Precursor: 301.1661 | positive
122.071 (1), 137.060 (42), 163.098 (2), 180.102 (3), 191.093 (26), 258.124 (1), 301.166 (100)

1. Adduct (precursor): [M+H]+
2. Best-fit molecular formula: C16H20N4O2
3. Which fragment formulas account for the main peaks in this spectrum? 191.093 C9H11N4O+, 137.060 C8H9O2+
4. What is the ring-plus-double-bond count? 9
5. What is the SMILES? CC(C)c1ccoc1C(=O)N1CCN(c2cccnn2)CC1
6. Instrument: Orbitrap ID-X
7. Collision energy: NCE 20
